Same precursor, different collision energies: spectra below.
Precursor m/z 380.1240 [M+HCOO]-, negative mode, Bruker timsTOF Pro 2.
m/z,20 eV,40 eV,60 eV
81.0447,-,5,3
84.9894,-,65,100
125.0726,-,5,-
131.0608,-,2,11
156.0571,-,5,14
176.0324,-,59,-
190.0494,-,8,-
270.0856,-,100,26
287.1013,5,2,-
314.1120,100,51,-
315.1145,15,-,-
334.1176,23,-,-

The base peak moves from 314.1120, C14H15F3N3O2-, at the lowest energy to 84.9894, CF3O-, at the highest.
FORMULA	C14H17F4N3O2
SMILES	O=C(NCCF)NC1CCN(c2cccc(OC(F)(F)F)c2)C1
